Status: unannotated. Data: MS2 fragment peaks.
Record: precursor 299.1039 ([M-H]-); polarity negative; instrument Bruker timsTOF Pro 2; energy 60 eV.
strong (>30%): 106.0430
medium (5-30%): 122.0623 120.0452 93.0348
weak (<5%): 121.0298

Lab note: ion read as [M-H]-, so M = 299.1039 + 1.0073 = 300.1112 Da.
Even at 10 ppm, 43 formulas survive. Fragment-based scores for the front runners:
C16H16N2O4 +0.6 ppm, 100%
C9H16N8O2S -1.7 ppm, 100%
C13H17FN2O5 -3.2 ppm, 100%
C11H17ClN6O2 +3.4 ppm, 100%
Fragments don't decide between C16H16N2O4 and C9H16N8O2S here. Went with C16H16N2O4 (+0.6 ppm, RDBE 10).
Formulas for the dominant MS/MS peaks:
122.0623 C7H8NO-, loss of C9H7NO3
121.0298 C7H5O2-, loss of C9H10N2O2
120.0452 C7H6NO-, loss of C9H9NO3
106.0430 C7H6O-, loss of C9H9N2O3
93.0348 C6H5O-, loss of C10H10N2O3
Fragmentation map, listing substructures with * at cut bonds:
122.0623 *NCc1cccc(O)c1
121.0298 *c1ccc2c(c1)OCO2
120.0452 *NCc1cccc(O)c1
106.0430 *Cc1cccc(O)c1
Spectrum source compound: c1(CNC(=O)NCc2ccc3c(c2)OCO3)cccc(O)c1, C16H16N2O4.
